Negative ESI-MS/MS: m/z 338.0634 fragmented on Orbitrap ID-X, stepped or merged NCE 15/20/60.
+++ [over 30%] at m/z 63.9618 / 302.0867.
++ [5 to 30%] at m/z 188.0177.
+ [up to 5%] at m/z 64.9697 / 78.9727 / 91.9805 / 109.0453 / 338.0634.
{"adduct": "[M+Cl]-", "formula": "C13H18FNO4S", "smiles": "OC1(CNS(=O)(=O)Cc2cccc(F)c2)CCOCC1"}
